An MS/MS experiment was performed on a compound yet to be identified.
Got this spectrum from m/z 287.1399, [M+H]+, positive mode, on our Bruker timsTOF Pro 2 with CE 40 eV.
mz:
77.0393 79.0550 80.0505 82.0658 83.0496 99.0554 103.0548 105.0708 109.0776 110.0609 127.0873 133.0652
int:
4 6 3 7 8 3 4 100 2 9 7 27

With [M+H]+ as the ion type, we get M = 287.1399 - 1.0073 = 286.1326.
Candidate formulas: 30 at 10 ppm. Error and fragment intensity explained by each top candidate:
C9H18N8OS +0.7 ppm, 100%
C13H19FN2O4 -0.9 ppm, 100%
C16H18N2O3 +3.1 ppm, 100%
C11H19ClN6O +6.1 ppm, 100%
C10H19N6O2P +6.7 ppm, 100%
Fragment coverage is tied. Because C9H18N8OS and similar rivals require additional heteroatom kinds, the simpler C16H18N2O3 is chosen (+3.1 ppm; RDBE 9).
Going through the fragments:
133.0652 C9H9O+, loss of C7H10N2O2
127.0873 C6H11N2O+, loss of C10H8O2
105.0708 C8H9+, loss of C8H10N2O3
83.0496 C5H7O+, loss of C11H12N2O2
79.0550 C6H7+, loss of C10H12N2O3
Substructures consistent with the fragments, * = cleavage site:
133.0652 *C1Cc2cccc(C)c2O1
105.0708 *Cc1cccc(C)c1*
83.0496 *C1CCOCC1
Pretty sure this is Cc1cccc2c1OC(c1nc(C3CCOCC3)no1)C2 - formula checks out as C16H18N2O3.
